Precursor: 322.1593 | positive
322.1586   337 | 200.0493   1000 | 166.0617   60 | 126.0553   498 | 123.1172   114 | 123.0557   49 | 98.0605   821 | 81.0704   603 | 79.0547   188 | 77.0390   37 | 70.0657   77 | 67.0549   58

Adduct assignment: [M+H]+
Anyone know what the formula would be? C16H23N3O2S
Peak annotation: 123.1172 C9H15+; 98.0605 C5H8NO+; 81.0704 C6H9+; 79.0547 C6H7+; 70.0657 C4H8N+
Fingerprint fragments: 70.0657 = pyrrolinium (proline/pyrrolidine immonium)
Which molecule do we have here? 1-{[5-({[1-(prop-2-en-1-yl)cyclopentyl]methyl}sulfanyl)-1,3,4-oxadiazol-2-yl]methyl}pyrrolidin-2-one
Structure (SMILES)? C(c1nnc(SCC2(CC=C)CCCC2)o1)N1CCCC1=O
Instrument: Bruker timsTOF Pro 2
Energy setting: 20/40/60 eV combined
Collision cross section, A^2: 182.3
